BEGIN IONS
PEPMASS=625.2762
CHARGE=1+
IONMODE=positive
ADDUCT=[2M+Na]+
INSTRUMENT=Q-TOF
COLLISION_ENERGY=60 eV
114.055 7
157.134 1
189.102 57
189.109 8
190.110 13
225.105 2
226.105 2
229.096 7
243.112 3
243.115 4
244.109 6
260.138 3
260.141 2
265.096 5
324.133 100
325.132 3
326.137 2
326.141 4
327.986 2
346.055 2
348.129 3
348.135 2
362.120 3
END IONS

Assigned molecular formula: C16H19N3O3
Please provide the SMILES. CC(=O)NCCC(=O)Nc1ccc(-c2nc(C)c(C)o2)cc1
